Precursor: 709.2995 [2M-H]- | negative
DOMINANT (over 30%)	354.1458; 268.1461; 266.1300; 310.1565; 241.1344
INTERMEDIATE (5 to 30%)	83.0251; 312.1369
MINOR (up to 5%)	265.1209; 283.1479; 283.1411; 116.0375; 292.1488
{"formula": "C19H21N3O4", "smiles": "Cc1nc(-c2cccc(C(=O)N3C(C(=O)O)CC4CCCCC43)c2)no1", "instrument": "Bruker timsTOF Pro 2", "collision_energy": "60 eV", "ccs": "247.1"}
